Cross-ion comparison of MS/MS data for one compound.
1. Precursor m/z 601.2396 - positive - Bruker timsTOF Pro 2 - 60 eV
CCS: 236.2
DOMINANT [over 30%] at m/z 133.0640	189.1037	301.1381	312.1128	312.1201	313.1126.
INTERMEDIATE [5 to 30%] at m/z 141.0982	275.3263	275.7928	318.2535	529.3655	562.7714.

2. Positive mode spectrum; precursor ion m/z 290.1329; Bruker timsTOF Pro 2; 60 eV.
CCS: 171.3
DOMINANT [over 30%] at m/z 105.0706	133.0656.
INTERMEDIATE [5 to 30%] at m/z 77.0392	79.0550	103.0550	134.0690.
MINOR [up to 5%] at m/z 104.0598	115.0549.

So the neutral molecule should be 289.1252 from 601.2396 as [2M+Na]+, 289.1256 from 290.1329 as [M+H]+.
1. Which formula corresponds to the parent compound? C15H19N3OS
2. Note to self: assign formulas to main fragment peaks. from the [2M+Na]+ precursor, 133.0640 C9H9O+
3. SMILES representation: CC(C)Cc1nnc(NCc2ccc3c(c2)CCO3)s1
